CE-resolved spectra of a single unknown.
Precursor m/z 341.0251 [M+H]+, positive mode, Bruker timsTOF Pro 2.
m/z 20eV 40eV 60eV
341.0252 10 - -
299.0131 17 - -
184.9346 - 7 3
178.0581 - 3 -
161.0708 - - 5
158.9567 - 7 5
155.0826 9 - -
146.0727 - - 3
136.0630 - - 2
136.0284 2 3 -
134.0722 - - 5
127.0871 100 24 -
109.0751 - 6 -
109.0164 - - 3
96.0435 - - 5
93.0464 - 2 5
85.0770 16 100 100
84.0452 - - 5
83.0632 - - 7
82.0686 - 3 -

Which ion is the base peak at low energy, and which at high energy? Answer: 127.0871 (C6H11N2O+) and 85.0770 (C4H9N2+), respectively.
- Formula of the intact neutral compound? C12H13BrN4O3
- Best-matching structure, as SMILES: CC(=O)N1CCC(N)(c2nc(-c3ccc(Br)o3)no2)C1
